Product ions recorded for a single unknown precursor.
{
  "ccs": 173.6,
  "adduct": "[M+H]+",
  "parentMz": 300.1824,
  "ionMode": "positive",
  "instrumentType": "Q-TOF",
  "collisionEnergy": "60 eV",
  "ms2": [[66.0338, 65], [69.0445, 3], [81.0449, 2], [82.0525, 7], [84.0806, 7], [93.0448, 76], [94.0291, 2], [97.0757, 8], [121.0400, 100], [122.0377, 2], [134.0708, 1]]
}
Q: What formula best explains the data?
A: C16H21N5O
Q: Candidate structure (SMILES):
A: C1C(n2ccnc2CC)CCCN1C(=O)c1cncnc1C
Q: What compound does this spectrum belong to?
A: 5-[3-(2-ethyl-1H-imidazol-1-yl)piperidine-1-carbonyl]-4-methylpyrimidine
